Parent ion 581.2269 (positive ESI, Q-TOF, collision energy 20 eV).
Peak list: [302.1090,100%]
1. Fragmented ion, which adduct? [2M+Na]+
2. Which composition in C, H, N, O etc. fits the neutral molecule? C11H16F3N3O2
